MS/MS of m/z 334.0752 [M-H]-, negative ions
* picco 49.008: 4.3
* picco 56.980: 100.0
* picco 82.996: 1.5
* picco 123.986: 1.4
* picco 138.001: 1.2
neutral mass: 335.0827
candidate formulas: C16H17NO5S (-0.8 ppm), C11H16Cl2FN7 (-1.0 ppm), C9H20ClF2N5S2 (+2.4 ppm), C17H18FNOS2 (+3.3 ppm), C11H12F3N5O4 (-5.0 ppm); 41 CHNOPSFCl formulas within 5 ppm
formula: C16H17NO5S
smiles: COc1ccc(CN(C)C(=O)c2ccc(C(=O)O)s2)c(OC)c1
name: 5-{[(2,4-dimethoxyphenyl)methyl](methyl)carbamoyl}thiophene-2-carboxylic acid
instrument: Orbitrap ID-X
collision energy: NCE 60
